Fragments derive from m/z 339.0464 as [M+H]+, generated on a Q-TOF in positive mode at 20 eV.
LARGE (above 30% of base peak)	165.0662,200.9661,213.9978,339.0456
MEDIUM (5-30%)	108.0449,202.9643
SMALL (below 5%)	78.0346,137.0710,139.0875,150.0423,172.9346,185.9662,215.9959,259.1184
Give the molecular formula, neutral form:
C13H15BrN4O2
What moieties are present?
amide, methoxy, pyridine, pyrazole, aryl bromide
Inferred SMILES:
CCn1ncc(Br)c1C(=O)N(C)c1ncccc1OC
